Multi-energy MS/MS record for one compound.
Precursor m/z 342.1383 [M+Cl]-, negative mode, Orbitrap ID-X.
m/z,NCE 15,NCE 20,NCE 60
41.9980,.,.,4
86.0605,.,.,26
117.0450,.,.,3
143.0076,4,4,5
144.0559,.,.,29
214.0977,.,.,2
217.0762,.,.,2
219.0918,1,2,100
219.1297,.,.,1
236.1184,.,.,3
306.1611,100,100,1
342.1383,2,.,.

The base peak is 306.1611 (C19H20N3O-) when the collision energy is low and 219.0918 (C15H11N2-) when it is high.
What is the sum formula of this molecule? C19H21N3O
What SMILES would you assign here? CC(C)C(=O)NC(Cc1ccccc1)c1nc2ccccc2[nH]1
Title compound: N-[1-(1H-benzimidazol-2-yl)-2-phenylethyl]-2-methylpropanamide
